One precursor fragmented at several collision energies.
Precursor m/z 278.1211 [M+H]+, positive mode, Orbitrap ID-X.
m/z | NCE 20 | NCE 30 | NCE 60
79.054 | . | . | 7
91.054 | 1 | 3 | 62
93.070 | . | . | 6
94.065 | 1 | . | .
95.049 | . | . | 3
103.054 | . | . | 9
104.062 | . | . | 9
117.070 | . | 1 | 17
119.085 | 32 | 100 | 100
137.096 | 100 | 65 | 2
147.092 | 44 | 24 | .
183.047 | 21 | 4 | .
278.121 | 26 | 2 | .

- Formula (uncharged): C15H19NO2S
- Structural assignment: Cc1cc(C)c(S(=O)(=O)n2cc(C)cc2C)c(C)c1
